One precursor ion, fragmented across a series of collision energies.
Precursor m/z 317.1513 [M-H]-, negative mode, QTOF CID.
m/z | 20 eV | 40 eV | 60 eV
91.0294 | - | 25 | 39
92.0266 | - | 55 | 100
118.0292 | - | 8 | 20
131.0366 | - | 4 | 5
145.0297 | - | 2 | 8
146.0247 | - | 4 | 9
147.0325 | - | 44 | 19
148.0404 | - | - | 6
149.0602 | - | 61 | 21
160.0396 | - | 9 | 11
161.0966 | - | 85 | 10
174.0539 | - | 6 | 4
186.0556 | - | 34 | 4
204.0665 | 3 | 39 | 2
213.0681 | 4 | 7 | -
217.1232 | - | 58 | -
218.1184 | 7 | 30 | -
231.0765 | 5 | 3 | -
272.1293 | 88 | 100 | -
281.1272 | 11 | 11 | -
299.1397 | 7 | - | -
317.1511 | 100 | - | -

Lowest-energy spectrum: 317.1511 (C17H21N2O4-) on top. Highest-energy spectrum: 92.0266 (C6H4O-) on top.
{"fragments": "281.1272 C17H17N2O2-; 272.1293 C16H18NO3-; 218.1184 C13H16NO2-; 217.1232 C14H17O2-; 204.0665 C11H10NO3-; 186.0556 C11H8NO2-; 161.0966 C11H13O-; 160.0396 C9H6NO2-", "formula": "C17H22N2O4", "smiles": "NC(=O)C1(O)CCN(C(=O)c2cccc(OC3CCCC3)c2)C1"}
